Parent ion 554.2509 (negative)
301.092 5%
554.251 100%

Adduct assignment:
[M-H]-
Determine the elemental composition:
C32H36F3NO4
double_bond_equivalents:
14
Structure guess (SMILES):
Cc1cc(OC(CCC(F)(F)F)c2ccc(C(=O)NCCC(=O)O)cc2)cc(C)c1-c1ccc(C(C)(C)C)cc1
What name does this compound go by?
Adomeglivant
MS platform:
Orbitrap ID-X
CE:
20% (normalized)
